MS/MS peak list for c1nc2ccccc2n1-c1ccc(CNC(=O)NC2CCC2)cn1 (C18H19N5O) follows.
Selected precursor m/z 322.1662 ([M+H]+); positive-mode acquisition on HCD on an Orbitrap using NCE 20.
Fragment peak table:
strong (>30%): 322.1658
medium (5-30%): 251.0925 206.1175
weak (<5%): 149.0596 [C7H7N3O+]
